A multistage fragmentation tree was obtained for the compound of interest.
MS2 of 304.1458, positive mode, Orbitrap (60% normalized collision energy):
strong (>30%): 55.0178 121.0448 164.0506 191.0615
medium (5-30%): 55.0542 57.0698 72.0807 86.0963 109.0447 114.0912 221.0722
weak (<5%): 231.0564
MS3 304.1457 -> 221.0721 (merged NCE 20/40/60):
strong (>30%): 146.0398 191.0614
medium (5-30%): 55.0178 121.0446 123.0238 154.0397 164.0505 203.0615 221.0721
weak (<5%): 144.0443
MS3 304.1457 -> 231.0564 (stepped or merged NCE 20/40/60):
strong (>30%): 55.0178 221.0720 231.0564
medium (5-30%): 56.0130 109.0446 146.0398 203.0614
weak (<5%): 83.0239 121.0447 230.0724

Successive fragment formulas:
C16H19FN3O2+ -(C4H11N)-> C12H8FN2O2+
{"adduct": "[M+H]+", "formula": "C16H18FN3O2", "smiles": "c1nc(-c2ccc(F)cc2)cc(=O)n1CC(=O)NCC(C)C"}
